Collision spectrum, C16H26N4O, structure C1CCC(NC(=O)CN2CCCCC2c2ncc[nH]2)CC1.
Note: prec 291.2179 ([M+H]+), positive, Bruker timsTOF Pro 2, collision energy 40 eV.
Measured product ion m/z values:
96.081[100] "C6H10N+"
223.181[89] "C13H23N2O+"
164.119[7] "C9H14N3+"
135.092[3] "C8H11N2+"
98.097[2] "C6H12N+"
